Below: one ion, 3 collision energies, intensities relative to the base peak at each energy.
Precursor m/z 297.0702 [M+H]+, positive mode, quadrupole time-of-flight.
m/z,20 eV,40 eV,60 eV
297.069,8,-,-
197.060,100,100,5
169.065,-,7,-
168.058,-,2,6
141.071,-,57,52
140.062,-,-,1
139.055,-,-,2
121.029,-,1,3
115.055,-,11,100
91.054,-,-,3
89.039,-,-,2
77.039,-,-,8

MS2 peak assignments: 197.060 C13H9O2+; 141.071 C11H9+. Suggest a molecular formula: C16H12N2O2S. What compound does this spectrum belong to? 4-phenoxy-N-(1,3-thiazol-2-yl)benzamide. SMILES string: N(C(=O)c1ccc(Oc2ccccc2)cc1)c1nccs1.
